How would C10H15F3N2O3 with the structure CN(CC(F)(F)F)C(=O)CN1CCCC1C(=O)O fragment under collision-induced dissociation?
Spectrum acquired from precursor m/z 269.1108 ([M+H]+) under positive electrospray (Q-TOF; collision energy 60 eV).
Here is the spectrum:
128.071 66
126.054 110
126.049 41
112.038 38
100.076 640
94.047 25
82.066 612
80.049 83
76.056 74
70.066 999
68.049 69
